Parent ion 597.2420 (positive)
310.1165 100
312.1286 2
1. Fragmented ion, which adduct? [2M+Na]+
2. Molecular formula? C15H17N3O3
3. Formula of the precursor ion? C30H34N6NaO6+
4. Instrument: Bruker timsTOF Pro 2
5. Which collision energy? 40 eV
6. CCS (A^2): 234.3
